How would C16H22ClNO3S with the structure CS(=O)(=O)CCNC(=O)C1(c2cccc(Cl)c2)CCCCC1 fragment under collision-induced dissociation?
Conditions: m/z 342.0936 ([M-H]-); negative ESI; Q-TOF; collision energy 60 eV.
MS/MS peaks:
(63.963 79%) O2S-;(77.979 64%) CH2O2S-;(78.987 100%) CH3O2S-;(93.002 89%) C2H5O2S-
CCS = 178.7
